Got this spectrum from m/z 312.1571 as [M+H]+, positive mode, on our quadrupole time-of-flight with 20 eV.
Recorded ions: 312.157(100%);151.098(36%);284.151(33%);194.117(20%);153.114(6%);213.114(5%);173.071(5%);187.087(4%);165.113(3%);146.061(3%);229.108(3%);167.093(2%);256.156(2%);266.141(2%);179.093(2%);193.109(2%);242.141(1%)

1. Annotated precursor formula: C15H18N7O+
2. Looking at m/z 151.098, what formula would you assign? C7H11N4+
3. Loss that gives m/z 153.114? C8H5N3O
4. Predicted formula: C15H17N7O
5. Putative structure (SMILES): CCc1nnc2n1CCN(C(=O)Cn1nnc3ccccc31)C2
